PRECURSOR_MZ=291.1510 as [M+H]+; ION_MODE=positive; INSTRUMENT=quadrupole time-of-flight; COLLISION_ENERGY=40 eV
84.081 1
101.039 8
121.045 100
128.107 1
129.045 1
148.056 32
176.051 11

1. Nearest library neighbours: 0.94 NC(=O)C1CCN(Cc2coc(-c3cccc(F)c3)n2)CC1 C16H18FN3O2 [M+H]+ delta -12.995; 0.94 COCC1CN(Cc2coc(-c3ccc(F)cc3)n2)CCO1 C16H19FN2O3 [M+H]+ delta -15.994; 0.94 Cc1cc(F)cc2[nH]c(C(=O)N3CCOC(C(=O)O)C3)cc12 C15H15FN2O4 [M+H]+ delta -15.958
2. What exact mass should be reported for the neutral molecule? 290.1431
3. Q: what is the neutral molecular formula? C16H19FN2O2
4. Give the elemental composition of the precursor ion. C16H20FN2O2+
5. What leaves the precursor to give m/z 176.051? C6H13NO
6. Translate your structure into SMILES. CC1(C)COCCN1Cc1coc(-c2cccc(F)c2)n1
7. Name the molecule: 4-{[2-(3-fluorophenyl)-1,3-oxazol-4-yl]methyl}-3,3-dimethylmorpholine
